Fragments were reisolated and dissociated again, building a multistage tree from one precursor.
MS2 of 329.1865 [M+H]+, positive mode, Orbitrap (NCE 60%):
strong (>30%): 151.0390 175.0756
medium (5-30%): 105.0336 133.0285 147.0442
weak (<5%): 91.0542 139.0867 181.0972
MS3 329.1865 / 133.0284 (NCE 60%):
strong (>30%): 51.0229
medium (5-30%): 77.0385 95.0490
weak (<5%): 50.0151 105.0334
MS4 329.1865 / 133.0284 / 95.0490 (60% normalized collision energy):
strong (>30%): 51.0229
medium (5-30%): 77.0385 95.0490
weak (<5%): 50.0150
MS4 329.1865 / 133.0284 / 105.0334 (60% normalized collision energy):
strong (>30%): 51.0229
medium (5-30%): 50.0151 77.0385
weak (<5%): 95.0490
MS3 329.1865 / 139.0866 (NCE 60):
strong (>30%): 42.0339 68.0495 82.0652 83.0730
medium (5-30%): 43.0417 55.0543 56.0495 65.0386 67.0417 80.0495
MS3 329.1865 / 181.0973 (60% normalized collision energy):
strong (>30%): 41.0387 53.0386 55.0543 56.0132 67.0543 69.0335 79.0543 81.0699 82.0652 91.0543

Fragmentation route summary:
C19H25N2O3+, minus C11H20N2O gives C8H5O2+, minus CO gives C7H5O+
C19H25N2O3+, minus C12H14O2 gives C7H11N2O+
C19H25N2O3+, minus C10H12O gives C9H13N2O2+
Q: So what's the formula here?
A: C19H24N2O3
Q: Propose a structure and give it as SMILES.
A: CC1(C)COc2c(C(=O)N3CCC4(CC3)CNC(=O)C4)cccc21
